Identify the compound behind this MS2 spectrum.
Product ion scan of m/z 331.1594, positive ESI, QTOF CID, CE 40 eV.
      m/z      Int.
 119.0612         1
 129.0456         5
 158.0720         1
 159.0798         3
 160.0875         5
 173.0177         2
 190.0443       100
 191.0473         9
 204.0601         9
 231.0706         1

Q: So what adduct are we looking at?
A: [M+H]+
Q: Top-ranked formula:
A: C17H22N4OS
Q: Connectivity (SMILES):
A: C(SCc1nc(N)c2ccccc2n1)C(=O)NC1CCCCC1
